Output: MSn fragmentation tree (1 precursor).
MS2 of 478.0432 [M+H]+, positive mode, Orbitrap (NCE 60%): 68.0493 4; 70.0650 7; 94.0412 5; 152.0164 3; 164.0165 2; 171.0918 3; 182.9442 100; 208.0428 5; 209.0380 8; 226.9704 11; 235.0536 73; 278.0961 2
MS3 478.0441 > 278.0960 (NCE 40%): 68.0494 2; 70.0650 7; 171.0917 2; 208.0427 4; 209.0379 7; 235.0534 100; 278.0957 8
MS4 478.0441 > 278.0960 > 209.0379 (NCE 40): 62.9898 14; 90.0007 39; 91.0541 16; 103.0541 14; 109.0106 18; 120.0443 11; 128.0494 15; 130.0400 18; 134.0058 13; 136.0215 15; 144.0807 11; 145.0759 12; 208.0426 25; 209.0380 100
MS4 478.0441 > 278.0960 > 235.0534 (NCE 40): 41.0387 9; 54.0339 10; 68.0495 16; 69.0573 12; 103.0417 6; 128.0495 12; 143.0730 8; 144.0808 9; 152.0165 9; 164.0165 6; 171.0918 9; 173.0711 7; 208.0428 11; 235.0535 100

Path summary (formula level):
C20H21BrN3O4S+ -(C7H5BrO2)-> C13H16N3O2S+ -(C4H7N)-> C9H9N2O2S+
C20H21BrN3O4S+ -(C7H5BrO2)-> C13H16N3O2S+ -(C2H5N)-> C11H11N2O2S+
Question: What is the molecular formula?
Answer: C20H20BrN3O4S
Question: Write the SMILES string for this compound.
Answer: N1(C2=NS(=O)(=O)c3ccccc32)CCN(CCOC(=O)c2ccccc2Br)CC1
